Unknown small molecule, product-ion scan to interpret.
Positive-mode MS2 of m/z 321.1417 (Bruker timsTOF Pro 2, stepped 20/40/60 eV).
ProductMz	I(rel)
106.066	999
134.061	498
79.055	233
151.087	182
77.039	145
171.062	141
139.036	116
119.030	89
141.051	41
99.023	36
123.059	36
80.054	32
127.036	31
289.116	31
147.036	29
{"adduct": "[M+H]+", "neutral_mass": "320.1336", "precursor_ion": "C17H19F2N2O2+", "fragments": "171.062 C9H9F2O+; 151.087 C8H11N2O+; 141.051 C8H7F2+; 139.036 C8H5F2+; 119.030 C8H4F+", "formula": "C17H18F2N2O2", "rdbe": "9", "groups": "amide; methoxy; benzene ring; aryl fluoride", "smiles": "COCC(NC(=O)c1[nH]ccc1C1CC1)c1ccc(F)c(F)c1"}
